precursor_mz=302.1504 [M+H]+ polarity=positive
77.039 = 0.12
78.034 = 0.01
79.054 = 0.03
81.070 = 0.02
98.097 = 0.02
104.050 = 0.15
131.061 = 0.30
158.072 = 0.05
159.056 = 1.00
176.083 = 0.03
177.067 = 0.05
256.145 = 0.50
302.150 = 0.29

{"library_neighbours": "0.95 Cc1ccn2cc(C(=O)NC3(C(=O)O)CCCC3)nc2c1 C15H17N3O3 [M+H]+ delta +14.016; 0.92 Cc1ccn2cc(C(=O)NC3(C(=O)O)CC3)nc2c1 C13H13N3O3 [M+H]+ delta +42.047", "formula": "C16H19N3O3", "neutral_losses": "CH2O2 (formic acid (or H2O + CO)) to 256.145", "groups": "carboxylic acid, amide, pyridine, imidazole", "smiles": "Cc1ccn2cc(C(=O)NC3(C(=O)O)CCCCC3)nc2c1", "instrument": "Bruker timsTOF Pro 2", "collision_energy": "20/40/60 eV combined", "ccs": "175.8"}
